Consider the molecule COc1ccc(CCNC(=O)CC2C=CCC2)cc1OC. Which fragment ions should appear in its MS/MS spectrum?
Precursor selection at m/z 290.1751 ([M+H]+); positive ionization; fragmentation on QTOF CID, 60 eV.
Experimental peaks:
77.039	88	C6H5+
79.055	70	C6H7+
91.055	100	C7H7+
103.055	62	C8H7+
105.070	32	C8H9+
107.050	81	C7H7O+
119.050	69	C8H7O+
121.065	67	C8H9O+
134.073	62	C9H10O+
135.045	85	C8H7O2+
150.068	58	C9H10O2+
